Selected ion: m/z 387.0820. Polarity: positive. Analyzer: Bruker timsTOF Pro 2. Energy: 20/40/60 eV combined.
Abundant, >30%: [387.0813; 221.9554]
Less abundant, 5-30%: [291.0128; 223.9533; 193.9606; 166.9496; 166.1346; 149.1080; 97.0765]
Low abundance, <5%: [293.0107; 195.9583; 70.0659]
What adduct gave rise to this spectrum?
[M+H]+
What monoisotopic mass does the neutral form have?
386.0742
Fingerprint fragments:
70.0659 = pyrrolinium (proline/pyrrolidine immonium)
MolecularFormula:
C18H19BrN4O
What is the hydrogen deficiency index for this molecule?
11
Functional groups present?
amide, benzene ring, indole, pyrrolidine, pyrazole, aryl bromide
Resolved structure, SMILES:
Cc1nn(C)cc1C1CCCN1C(=O)c1cc2c(Br)cccc2[nH]1
